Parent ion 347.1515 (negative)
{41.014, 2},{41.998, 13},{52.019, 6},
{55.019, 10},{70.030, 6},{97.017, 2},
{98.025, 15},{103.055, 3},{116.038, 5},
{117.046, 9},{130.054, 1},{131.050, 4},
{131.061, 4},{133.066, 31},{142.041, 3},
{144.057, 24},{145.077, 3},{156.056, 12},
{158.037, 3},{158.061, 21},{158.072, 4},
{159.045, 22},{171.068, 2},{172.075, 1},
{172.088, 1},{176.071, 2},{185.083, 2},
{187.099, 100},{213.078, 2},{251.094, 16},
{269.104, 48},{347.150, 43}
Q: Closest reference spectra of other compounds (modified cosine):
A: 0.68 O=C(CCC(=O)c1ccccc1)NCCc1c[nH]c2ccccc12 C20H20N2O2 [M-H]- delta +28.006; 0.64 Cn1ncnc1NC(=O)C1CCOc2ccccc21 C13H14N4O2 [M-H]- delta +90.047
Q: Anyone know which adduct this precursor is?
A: [M-H]-
Q: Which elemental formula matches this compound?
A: C20H20N4O2
Q: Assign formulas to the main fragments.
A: 269.104 C14H13N4O2-, 251.094 C14H11N4O-, 187.099 C10H11N4-, 159.045 C10H7O2-, 158.061 C10H8NO-, 144.057 C8H6N3-, 133.066 C9H9O-, 98.025 C4H4NO2-
Q: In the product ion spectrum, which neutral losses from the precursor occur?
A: C6H6 (benzene) to 269.104
Q: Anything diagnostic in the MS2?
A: 41.998 = cyanate
Q: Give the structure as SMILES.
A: n1(C)cc(-c2ncccc2CNC(=O)CCC(=O)c2ccccc2)cn1
Q: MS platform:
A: Orbitrap ID-X, MSn scans merged into one pseudo-MS2
Q: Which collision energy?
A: merged NCE 20/30/40/60
